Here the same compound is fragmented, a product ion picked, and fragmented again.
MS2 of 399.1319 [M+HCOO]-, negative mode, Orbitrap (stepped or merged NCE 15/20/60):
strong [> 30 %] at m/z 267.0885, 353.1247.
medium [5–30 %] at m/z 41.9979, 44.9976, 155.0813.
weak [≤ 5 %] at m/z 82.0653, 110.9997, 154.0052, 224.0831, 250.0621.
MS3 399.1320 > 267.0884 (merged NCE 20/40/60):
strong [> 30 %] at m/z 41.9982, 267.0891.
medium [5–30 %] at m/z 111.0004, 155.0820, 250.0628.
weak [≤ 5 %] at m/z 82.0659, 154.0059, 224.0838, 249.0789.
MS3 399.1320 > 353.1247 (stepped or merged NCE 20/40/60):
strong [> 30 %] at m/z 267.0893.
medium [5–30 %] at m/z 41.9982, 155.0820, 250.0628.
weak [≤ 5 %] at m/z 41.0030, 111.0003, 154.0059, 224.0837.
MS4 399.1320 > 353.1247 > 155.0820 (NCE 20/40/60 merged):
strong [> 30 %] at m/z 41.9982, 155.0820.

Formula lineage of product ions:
C18H24ClN2O6- -(CH2O2)-> C17H22ClN2O4- -(C10H11ClO2)-> C7H11N2O2-
Formula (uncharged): C17H23ClN2O4. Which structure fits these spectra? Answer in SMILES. COC(=O)CCNC(=O)C(CC(C)C)NC(=O)c1ccc(Cl)cc1.
